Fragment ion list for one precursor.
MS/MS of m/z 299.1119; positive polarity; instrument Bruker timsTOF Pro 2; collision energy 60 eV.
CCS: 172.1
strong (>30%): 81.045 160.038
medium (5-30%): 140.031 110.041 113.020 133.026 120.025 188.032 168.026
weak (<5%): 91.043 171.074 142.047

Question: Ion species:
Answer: [M+H]+
Question: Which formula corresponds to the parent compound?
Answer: C13H13F3N4O
Question: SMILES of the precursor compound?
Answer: Cc1nc(C(F)(F)F)ccc1C(=O)N(C)Cc1c[nH]cn1
